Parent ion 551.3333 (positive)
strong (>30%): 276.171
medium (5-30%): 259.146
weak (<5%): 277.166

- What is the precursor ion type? [2M+H]+
- Mass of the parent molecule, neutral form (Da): 275.1634
- Neutral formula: C15H21N3O2
- Fragment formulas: 276.171 C15H22N3O2+; 259.146 C15H19N2O2+
- Best-matching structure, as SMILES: NCc1ccc(C(=O)N2CCCC(CC(N)=O)C2)cc1
- Instrument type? Bruker timsTOF Pro 2
- CE: 20 eV
- CCS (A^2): 236.2
